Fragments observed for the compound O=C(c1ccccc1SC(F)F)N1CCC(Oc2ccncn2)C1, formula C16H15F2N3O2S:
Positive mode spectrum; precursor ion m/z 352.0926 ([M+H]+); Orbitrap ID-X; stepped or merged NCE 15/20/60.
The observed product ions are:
# ProductMz, Relative, ion
97.0395, 26, C4H5N2O+
100.0555, 23, 
137.0055, 78, C7H5OS+
166.9963, 11, C8H4FOS+
187.0023, 100, C8H5F2OS+
188.0527, 25, C11H10NS+
216.0478, 7, C12H10NOS+
236.0540, 31, C12H11FNOS+
256.0601, 43, C12H12F2NOS+
284.0854, 6, C15H14N3OS+
332.0860, 25, C16H15FN3O2S+
352.0919, 24, C16H16F2N3O2S+
